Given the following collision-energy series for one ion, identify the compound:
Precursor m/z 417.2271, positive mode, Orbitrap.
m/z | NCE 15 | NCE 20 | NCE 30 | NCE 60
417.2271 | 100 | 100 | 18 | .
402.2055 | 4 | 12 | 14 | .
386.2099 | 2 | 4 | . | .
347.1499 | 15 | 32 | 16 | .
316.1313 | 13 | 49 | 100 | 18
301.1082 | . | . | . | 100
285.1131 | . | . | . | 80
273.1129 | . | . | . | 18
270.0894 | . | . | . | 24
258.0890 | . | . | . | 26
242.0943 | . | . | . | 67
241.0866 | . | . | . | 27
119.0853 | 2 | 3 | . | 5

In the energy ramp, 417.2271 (C24H33O6+) starts as the base peak and 301.1082 (C17H17O5+) ends as it.
Fragmented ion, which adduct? [M+H]+
What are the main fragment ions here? 402.2055 C23H30O6+, 347.1499 C19H23O6+, 316.1313 C18H20O5+, 301.1082 C17H17O5+, 285.1131 C17H17O4+, 273.1129 C16H17O4+, 270.0894 C16H14O4+
Elemental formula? C24H32O6
Structural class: Phenylpropanoids and polyketides > Tannins > Hydrolyzable tannins
Structure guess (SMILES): COc1cc2c(c(OC)c1OC)-c1c(cc(OC)c(OC)c1OC)CC(C)C(C)C2
Name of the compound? schisandrin A
